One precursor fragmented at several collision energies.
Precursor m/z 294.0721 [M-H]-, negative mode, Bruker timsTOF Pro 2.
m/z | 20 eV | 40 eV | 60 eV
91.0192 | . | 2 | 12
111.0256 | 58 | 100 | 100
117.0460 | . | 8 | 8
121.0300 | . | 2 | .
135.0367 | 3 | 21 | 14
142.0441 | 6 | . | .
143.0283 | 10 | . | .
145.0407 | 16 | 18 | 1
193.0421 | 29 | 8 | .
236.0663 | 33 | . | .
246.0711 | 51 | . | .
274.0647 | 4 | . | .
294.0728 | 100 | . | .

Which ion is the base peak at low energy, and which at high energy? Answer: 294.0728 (C13H13FN3O2S-) and 111.0256 (C6H4FO-), respectively.
1. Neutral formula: C13H14FN3O2S
2. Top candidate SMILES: CC(C)c1nnc(NC(=O)COc2ccccc2F)s1
